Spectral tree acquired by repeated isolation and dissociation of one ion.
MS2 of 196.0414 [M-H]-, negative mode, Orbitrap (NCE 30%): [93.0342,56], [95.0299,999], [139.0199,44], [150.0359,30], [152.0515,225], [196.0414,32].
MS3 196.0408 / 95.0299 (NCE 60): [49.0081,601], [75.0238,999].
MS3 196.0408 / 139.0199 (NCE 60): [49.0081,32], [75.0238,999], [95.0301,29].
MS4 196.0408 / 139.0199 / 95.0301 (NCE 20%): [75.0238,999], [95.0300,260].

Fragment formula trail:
C9H7FNO3-, minus C3H3NO3 gives C6H4F-
C9H7FNO3-, minus C2H3NO gives C7H4FO2-, minus CO2 gives C6H4F-
FORMULA	C9H8FNO3
SMILES	O=C(O)CNC(=O)c1ccc(F)cc1
NAME	p-Fluorohippuric acid
